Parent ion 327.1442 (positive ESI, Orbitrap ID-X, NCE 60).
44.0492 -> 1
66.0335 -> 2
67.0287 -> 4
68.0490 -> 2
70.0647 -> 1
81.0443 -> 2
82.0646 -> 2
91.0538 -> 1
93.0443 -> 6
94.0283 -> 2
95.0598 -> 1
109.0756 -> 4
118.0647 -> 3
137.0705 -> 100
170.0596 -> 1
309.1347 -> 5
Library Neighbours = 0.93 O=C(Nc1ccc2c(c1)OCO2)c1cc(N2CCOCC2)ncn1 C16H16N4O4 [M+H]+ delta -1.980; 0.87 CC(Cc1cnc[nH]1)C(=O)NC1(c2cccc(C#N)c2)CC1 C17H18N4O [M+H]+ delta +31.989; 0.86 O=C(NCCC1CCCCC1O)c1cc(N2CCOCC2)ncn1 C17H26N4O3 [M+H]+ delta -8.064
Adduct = [M+H]+
Neutral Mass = 326.1379
Candidate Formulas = C9H22N6O5S (-1.0 ppm), C14H22ClF3N2O (-1.1 ppm), C17H18N4O3 (-3.0 ppm), C10H23FN6OS2 (+3.2 ppm); 23 CHNOPSFCl formulas within 5 ppm
Formula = C17H18N4O3
Fragments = 309.1347 C17H17N4O2+
Smiles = CC(=O)c1ccc(NC(=O)c2cc(N3CCOCC3)ncn2)cc1
